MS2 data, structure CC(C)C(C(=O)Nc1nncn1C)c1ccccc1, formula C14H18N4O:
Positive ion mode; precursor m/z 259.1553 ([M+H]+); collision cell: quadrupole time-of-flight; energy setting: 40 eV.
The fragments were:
[91.0550, 100]
[99.0673, 65]
[105.0707, 7]
[133.1022, 4]
CCS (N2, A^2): 160.3
